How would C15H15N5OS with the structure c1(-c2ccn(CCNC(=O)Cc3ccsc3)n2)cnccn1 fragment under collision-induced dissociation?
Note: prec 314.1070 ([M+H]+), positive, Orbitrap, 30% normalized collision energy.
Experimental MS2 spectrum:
x=168.0479 y=1.000 "C8H10NOS+"
x=190.1089 y=0.061 "C9H12N5+"
x=97.0106 y=0.057 "C5H5S+"
x=147.0665 y=0.023 "C7H7N4+"
x=173.0824 y=0.021 "C9H9N4+"
